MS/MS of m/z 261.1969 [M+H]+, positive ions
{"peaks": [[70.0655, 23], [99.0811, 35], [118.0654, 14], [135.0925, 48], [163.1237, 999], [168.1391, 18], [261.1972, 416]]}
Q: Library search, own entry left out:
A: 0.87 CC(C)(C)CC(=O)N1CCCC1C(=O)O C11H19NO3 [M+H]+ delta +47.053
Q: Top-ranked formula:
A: C16H24N2O
Q: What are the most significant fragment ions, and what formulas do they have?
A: 163.1237 C10H15N2+; 135.0925 C8H11N2+; 99.0811 C6H11O+
Q: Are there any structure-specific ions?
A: 70.0655 = pyrrolinium (proline/pyrrolidine immonium)
Q: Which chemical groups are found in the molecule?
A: amide; aniline nitrogen; benzene ring; pyrrolidine
Q: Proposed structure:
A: CC(C)(C)CC(=O)N1CCC(Nc2ccccc2)C1
Q: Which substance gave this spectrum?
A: 3,3-dimethyl-1-[3-(phenylamino)pyrrolidin-1-yl]butan-1-one
Q: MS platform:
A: Bruker timsTOF Pro 2
Q: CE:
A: 20 eV
Q: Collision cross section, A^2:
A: 164.6
